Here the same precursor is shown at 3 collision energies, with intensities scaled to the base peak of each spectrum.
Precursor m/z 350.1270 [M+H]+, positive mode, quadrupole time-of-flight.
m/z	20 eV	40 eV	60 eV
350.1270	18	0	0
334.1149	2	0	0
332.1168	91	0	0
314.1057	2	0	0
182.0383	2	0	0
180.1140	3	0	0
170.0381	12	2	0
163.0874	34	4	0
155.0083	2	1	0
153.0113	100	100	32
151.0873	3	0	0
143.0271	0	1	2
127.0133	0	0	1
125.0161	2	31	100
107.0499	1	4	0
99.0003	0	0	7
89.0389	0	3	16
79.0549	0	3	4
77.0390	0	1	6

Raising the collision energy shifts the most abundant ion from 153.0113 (C8H6ClO+) to 125.0161 (C7H6Cl+).
Q: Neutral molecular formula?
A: C17H20ClN3O3
Q: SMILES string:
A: Cc1cc(Cl)cc(C(=O)NCC2CC(c3nc(C)no3)CC2O)c1
